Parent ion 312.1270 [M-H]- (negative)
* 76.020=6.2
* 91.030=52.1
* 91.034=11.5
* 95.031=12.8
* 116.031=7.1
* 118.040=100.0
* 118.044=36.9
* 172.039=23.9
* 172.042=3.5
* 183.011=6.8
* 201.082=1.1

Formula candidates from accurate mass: C13H25F2NOS2 (-0.9 ppm), C16H16FN5O (+1.2 ppm), C12H21F2NO6 (+1.9 ppm), C13H17F2N5O2 (-2.4 ppm); 34 CHNOPSFCl formulas within 10 ppm
Which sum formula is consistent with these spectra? C16H16FN5O
What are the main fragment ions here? 172.039 C8H4N4O-; 118.040 C6H4N3-; 95.031 C6H4F-
Detected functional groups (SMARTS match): urea; benzene ring; pyridine; aryl fluoride
Compound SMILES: CC(NC(=O)NCc1ccc(F)cc1)c1nnc2ccccn12
Instrument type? Bruker timsTOF Pro 2
CE: 60 eV
CCS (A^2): 173.3
